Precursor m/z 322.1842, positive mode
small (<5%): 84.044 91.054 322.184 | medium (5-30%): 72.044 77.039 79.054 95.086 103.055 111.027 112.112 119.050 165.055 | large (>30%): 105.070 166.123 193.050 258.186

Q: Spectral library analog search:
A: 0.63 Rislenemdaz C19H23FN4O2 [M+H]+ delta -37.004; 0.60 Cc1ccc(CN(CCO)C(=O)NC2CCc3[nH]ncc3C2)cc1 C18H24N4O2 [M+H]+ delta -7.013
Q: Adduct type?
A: [M+H]+
Q: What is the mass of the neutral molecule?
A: 321.1763
Q: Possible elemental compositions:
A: C16H21F2N5 (+1.3 ppm), C18H27NO2S (+2.1 ppm), C11H24FN7OS (+6.9 ppm); 20 CHNOPSFCl formulas within 10 ppm
Q: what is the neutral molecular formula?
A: C18H27NO2S
Q: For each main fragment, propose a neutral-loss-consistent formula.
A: 258.186 C17H24NO+, 166.123 C10H16NO+, 105.070 C8H9+
Q: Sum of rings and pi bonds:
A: 6
Q: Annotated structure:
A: Cc1ccccc1C1(CNC(=O)CCS(C)=O)CCCCC1
Q: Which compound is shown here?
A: 3-methanesulfinyl-N-{[1-(2-methylphenyl)cyclohexyl]methyl}propanamide
Q: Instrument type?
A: Bruker timsTOF Pro 2
Q: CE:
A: 20/40/60 eV combined
Q: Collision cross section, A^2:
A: 177.1
